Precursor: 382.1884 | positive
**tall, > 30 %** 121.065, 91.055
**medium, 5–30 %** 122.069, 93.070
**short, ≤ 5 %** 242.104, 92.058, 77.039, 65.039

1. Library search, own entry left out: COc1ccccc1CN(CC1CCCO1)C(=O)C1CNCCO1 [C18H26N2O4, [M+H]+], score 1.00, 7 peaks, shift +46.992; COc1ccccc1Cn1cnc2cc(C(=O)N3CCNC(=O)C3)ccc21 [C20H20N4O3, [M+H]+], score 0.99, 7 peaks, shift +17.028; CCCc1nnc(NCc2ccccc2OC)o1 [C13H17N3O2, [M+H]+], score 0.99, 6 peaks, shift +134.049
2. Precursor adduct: [M+H]+
3. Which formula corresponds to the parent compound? C20H23N5O3
4. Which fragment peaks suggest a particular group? 91.055 = benzyl/tropylium
5. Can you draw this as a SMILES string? n1ccc(C(=O)N(Cc2ccccc2OC)CC2CCCO2)c2nnn(C)c12
6. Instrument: Bruker timsTOF Pro 2
7. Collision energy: 40 eV
8. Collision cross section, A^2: 185.3
